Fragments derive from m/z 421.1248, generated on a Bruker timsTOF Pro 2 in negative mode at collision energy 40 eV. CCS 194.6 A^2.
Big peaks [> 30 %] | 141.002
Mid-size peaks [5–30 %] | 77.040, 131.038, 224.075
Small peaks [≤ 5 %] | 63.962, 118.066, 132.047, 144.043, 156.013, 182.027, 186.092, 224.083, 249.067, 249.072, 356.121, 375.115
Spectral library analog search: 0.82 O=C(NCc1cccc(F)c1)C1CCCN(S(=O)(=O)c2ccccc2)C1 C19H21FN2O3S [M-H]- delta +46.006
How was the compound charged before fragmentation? [M+HCOO]-
Provide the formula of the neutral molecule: C19H21FN2O3S
Annotated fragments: 224.075 C11H14NO2S-; 186.092 C12H12NO-; 141.002 C6H5O2S-; 131.038 C8H5NO-; 77.040 C6H5-
SMILES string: O=C(NCc1ccccc1F)C1CCCN(S(=O)(=O)c2ccccc2)C1
